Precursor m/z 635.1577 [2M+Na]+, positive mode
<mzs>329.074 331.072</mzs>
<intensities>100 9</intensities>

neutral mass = 306.0838
formula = C15H15FN2O2S
precursor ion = C30H30F2N4NaO4S2+
instrument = Bruker timsTOF Pro 2
collision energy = 20 eV
ccs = 231.4
